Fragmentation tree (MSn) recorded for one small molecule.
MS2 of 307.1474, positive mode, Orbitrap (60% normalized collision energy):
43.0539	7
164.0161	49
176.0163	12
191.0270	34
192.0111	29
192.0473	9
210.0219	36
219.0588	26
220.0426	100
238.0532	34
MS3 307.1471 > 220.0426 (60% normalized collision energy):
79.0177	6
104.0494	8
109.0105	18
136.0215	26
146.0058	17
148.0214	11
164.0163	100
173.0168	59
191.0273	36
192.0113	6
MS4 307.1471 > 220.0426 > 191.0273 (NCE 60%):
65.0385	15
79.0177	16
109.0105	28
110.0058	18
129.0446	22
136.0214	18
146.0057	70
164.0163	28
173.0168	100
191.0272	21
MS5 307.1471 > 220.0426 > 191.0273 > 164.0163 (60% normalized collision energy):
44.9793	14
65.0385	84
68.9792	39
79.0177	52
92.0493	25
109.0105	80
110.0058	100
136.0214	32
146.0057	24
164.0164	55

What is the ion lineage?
C16H23N2O2S+ -(C5H13N)-> C11H10NO2S+
Adduct: [M+H]+
Formula: C16H22N2O2S
Smiles: CCn1ccc2sc(C)c(C(=O)NCCC(C)C)c2c1=O
